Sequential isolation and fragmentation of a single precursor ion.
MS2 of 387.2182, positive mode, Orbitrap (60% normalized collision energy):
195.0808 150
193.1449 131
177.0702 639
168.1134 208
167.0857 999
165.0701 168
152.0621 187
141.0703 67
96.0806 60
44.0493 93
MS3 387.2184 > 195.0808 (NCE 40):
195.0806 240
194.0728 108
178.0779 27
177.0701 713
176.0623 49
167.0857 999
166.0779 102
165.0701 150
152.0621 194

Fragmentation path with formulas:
C24H27N4O+ -(C10H16N4)-> C14H11O+
- Which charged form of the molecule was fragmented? [M+H]+
- Top-ranked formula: C24H26N4O
- Structure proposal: O=C(C1CC1c1ccc2ccccc2c1)N1CCn2c(nnc2C2CCCC2)C1
- Putative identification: 3-cyclopentyl-7-[2-(naphthalen-2-yl)cyclopropanecarbonyl]-5H,6H,7H,8H-[1,2,4]triazolo[4,3-a]pyrazine
